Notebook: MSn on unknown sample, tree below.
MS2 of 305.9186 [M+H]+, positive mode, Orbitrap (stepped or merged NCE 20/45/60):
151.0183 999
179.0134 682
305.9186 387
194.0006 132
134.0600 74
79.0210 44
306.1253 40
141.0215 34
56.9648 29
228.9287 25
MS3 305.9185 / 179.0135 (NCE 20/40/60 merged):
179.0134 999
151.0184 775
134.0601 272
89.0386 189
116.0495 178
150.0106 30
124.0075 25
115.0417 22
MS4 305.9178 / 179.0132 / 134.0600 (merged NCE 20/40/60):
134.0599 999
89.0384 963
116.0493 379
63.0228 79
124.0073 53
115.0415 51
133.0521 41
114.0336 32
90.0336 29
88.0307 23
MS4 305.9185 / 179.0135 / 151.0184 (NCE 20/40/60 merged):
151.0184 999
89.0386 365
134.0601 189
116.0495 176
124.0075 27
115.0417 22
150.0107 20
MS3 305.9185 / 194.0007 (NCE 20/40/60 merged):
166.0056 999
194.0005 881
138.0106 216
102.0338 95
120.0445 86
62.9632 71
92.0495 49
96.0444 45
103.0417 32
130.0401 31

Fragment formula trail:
C9H6ClINO+, minus I gives C9H6ClNO+, minus CO gives C8H6ClN+
Q: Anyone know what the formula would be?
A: C9H5ClINO
Q: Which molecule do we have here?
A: clioquinol
Q: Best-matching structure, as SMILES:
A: c1ccnc2c(O)c(I)cc(Cl)c12
